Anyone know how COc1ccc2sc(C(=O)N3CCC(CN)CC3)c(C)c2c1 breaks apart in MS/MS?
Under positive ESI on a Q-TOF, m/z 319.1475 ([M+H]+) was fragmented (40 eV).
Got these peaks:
+++ (over 30%)	177.038 [C10H9OS+] 205.033 [C11H9O2S+]
++ (5 to 30%)	134.019 [C8H6S+] 162.015 [C9H6OS+]
+ (up to 5%)	190.009 [C10H6O2S+]
CCS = 177.7
